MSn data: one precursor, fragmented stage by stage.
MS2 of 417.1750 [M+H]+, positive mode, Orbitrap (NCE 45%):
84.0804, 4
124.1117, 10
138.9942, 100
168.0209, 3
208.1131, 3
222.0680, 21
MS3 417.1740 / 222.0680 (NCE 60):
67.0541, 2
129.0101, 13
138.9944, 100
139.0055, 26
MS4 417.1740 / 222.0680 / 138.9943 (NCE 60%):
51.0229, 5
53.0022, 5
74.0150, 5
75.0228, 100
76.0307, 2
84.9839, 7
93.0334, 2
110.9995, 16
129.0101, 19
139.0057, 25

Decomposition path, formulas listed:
C23H27ClFN2O2+, minus C11H14FNO gives C12H13ClNO+, minus C5H9N gives C7H4ClO+
FORMULA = C23H26ClFN2O2
SMILES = N1(C(=O)c2ccc(Cl)cc2)CCC(N2CCC(Oc3ccccc3F)CC2)CC1
